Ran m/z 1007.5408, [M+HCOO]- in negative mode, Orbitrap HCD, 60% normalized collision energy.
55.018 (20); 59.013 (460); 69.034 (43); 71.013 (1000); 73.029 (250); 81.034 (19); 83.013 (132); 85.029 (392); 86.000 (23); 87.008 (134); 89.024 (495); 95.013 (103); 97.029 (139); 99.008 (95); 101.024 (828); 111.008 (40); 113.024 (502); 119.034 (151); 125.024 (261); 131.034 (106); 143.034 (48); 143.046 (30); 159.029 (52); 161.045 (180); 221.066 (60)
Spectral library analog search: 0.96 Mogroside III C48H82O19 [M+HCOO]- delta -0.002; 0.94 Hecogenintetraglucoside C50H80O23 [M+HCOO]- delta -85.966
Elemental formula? C48H82O19
Fragmentation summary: 125.024 C6H5O3-, 113.024 C5H5O3-, 101.024 C4H5O3-, 89.024 C3H5O3-, 85.029 C4H5O2-, 73.029 C3H5O2-, 71.013 C3H3O2-, 59.013 C2H3O2-
Marker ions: 113.024 = hexuronic-acid or hexose ring fragment, 59.013 = acetate or sugar cross-ring ion
Compound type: Steroids and steroid derivatives
Proper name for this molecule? Mogroside III A1
Q: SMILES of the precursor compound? CC(CCC(OC1OC(COC2OC(CO)C(O)C(O)C2O)C(O)C(O)C1OC1OC(CO)C(O)C(O)C1O)C(C)(C)O)C1CCC2(C)C3CC=C4C(CCC(O)C4(C)C)C3(C)C(O)CC12C
